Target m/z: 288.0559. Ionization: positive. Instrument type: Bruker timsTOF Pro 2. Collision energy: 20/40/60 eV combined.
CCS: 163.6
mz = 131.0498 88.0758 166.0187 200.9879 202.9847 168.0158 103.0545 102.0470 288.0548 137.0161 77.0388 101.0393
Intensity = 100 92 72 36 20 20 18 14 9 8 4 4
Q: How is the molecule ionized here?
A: [M+H-CH3OH]+
Q: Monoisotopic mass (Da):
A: 319.0742
Q: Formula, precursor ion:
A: C13H16Cl2NO2+
Q: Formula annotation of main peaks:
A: 200.9879 C9H7Cl2O+; 137.0161 C8H6Cl+; 131.0498 C9H7O+; 88.0758 C4H10NO+; 77.0388 C6H5+
Q: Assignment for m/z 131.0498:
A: C9H7O+
Q: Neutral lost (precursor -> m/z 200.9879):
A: C4H9NO
Q: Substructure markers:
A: 77.0388 = phenyl
Q: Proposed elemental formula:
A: C14H19Cl2NO3
Q: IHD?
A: 5
Q: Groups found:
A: alcohol; methoxy; tertiary amine; benzene ring; aryl chloride
Q: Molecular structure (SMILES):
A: COC(CN(C)C1c2cc(Cl)cc(Cl)c2CC1O)OC
